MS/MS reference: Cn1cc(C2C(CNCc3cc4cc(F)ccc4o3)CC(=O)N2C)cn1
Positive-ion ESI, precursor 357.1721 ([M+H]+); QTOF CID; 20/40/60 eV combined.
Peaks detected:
101.0394|6
121.0770|3
149.0407|100 <C9H6FO+>
180.1143|13
